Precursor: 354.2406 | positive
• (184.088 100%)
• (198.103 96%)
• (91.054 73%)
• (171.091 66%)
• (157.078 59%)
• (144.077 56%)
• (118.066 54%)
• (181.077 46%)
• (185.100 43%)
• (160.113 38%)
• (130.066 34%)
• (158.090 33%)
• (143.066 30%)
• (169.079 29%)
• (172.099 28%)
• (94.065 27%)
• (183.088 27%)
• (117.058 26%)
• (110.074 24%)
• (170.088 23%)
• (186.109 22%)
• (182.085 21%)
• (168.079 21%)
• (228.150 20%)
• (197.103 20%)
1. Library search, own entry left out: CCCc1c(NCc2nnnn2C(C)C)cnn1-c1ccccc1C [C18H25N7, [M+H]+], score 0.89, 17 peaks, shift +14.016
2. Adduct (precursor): [M+H]+
3. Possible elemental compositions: C21H30F3N (+0.8 ppm), C19H27N7 (+1.5 ppm), C12H32N7O3P (+8.2 ppm); 26 CHNOPSFCl formulas within 10 ppm
4. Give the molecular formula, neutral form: C19H27N7
5. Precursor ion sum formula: C19H28N7+
6. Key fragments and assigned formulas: 198.103 C12H12N3+, 184.088 C11H10N3+, 171.091 C11H11N2+, 157.078 C10H9N2+, 91.054 C7H7+
7. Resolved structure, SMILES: CCCc1c(NCc2nnnn2C(C)(C)C)cnn1-c1ccccc1C
8. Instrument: Bruker timsTOF Pro 2
9. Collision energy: 60 eV
10. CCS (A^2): 190.5
